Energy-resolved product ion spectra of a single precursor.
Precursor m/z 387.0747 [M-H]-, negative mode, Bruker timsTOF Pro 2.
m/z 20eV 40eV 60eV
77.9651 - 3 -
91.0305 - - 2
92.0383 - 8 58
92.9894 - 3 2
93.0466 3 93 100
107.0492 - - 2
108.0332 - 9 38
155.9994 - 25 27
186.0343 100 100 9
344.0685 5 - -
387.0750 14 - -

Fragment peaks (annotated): 186.0343 C6H8N3O2S-; 92.0383 C5H4N2-
Assigned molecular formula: C15H15F3N4O3S
Elucidated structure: CNS(=O)(=O)c1ccc(NC(=O)NCc2cccc(C(F)(F)F)c2)nc1
What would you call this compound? 3-[5-(methylsulfamoyl)pyridin-2-yl]-1-{[3-(trifluoromethyl)phenyl]methyl}urea
